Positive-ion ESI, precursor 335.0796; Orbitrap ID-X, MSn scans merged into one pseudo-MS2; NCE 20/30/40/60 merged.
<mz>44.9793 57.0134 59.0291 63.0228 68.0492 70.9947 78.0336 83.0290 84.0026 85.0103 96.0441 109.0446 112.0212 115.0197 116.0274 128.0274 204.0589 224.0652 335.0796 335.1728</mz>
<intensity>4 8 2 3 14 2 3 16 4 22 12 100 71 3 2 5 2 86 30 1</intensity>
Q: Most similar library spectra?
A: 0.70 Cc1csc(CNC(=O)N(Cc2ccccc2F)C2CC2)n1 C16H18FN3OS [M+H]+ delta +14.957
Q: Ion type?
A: [M+H]+
Q: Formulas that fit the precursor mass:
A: C15H15FN4S2 (+0.3 ppm), C16H21Cl2FS (-0.5 ppm), C19H14ClF3 (-3.9 ppm), C14H19FO4S2 (+4.3 ppm), C17H16ClFN2S (+4.9 ppm); 47 CHNOPSFCl formulas within 5 ppm
Q: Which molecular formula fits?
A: C15H15FN4S2
Q: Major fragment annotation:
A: 224.0652 C10H11FN3S+; 128.0274 C4H6N3S+; 112.0212 C5H6NS+; 109.0446 C7H6F+; 85.0103 C4H5S+
Q: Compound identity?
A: 3-[(2-fluorobenzyl)sulfanyl]-5-methyl-N-(2-thienylmethyl)-4H-1,2,4-triazol-4-amine
Q: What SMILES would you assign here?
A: Cc1nnc(SCc2ccccc2F)n1NCc1cccs1
